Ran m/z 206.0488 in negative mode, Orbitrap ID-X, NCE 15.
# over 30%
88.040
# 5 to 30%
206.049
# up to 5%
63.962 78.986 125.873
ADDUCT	[M-H]-
NEUTRAL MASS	207.0565
CANDIDATE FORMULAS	C10H10ClN3 (-1.2 ppm), C8H6FN5O (+2.1 ppm), C7H13NO4S (-2.2 ppm), C5H7F2N5O2 (-3.4 ppm), C8H14FNS2 (+4.4 ppm)
FORMULA	C7H13NO4S
FRAGMENTS	88.040 C3H6NO2-
SMILES	CN(CC(=O)O)C1CCS(=O)(=O)C1
